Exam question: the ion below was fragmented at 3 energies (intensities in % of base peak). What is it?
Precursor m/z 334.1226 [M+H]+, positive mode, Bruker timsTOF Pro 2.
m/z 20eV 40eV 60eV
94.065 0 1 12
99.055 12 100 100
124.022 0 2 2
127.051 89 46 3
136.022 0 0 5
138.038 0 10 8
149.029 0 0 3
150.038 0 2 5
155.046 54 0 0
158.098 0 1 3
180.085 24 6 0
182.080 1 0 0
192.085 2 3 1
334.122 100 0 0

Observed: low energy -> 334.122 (C16H20N3O3S+) base peak; high energy -> 99.055 (C4H7N2O+) base peak.
1. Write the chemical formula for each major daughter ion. 180.085 C10H14NS+; 155.046 C6H7N2O3+; 127.051 C5H7N2O2+; 99.055 C4H7N2O+; 94.065 C6H8N+
2. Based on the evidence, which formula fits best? C16H19N3O3S
3. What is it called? 1-methyl-3-[2-(2-methyl-2,3,4,5-tetrahydro-1,5-benzothiazepin-5-yl)-2-oxoethyl]imidazolidine-2,4-dione
4. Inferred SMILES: CC1CCN(C(=O)CN2C(=O)CN(C)C2=O)c2ccccc2S1
